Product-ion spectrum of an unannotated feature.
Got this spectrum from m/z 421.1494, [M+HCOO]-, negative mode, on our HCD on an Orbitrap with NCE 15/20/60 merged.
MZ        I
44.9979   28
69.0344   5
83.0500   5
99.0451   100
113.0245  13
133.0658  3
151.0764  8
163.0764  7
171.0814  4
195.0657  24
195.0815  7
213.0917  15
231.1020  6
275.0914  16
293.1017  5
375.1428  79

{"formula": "C20H24O7", "class": "Fatty acid esters", "smiles": "C=C1C(=O)CC2OC2(C)CC2OC(=O)C(=C)C2C(O)C1OC(=O)C(C)=CC"}
